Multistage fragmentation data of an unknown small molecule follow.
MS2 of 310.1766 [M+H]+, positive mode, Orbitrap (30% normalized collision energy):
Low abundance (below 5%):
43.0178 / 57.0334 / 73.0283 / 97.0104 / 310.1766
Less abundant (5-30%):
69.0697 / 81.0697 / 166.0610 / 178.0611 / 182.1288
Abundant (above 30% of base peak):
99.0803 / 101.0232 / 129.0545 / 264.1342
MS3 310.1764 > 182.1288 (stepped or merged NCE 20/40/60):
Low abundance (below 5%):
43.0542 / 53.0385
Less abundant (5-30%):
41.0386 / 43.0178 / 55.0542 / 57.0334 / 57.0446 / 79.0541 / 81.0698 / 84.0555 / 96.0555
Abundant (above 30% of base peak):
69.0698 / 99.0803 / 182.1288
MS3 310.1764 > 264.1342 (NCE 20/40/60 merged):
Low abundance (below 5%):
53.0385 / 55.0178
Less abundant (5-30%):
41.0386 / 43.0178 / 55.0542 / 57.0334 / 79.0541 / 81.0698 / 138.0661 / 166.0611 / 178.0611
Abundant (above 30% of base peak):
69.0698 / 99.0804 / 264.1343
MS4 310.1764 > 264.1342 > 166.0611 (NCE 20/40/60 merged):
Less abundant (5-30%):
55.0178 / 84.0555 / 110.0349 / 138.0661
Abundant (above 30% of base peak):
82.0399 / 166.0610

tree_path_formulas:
C15H24N3O4+ -(C6H8O3)-> C9H16N3O+
C15H24N3O4+ -(C2H6O)-> C13H18N3O3+ -(C6H10O)-> C7H8N3O2+
formula: C15H23N3O4
smiles: CCOC(=O)CCC(=O)Nc1cnn(CC2CCOCC2)c1
